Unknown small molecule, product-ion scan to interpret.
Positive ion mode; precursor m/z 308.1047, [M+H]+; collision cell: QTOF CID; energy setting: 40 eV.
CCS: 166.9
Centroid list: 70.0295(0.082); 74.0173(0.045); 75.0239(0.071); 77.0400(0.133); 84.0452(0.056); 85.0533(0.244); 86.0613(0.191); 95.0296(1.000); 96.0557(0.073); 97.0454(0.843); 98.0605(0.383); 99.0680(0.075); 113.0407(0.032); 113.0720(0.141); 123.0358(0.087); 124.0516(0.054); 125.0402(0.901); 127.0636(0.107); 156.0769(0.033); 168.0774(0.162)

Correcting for [M+H]+, the parent compound comes out at 308.1047 - 1.0073 = 307.0974 Da.
Exam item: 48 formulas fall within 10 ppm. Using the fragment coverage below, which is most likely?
C11H15F2N3O5 -1.8 ppm, 100%
C14H14FN3O4 +1.9 ppm, 100%
C9H15ClFN7O2 +4.7 ppm, 100%
C8H15FN7O3P +5.3 ppm, 100%
C14H14FN3O4 and C11H15F2N3O5 tie on the fragments. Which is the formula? C14H14FN3O4 (+1.9 ppm, RDBE 9).
Annotated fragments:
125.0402 C7H6FO+, loss of C7H9N3O3
98.0605 C5H8NO+, loss of C9H7FN2O3
97.0454 C6H6F+, loss of C8H9N3O4
95.0296 C6H4F+, loss of C8H11N3O4
85.0533 C4H7NO+, loss of C10H8FN2O3
Identified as O=C(COc1ccc(F)cc1)N1CCOC(c2ncon2)C1 (molecular formula C14H14FN3O4).
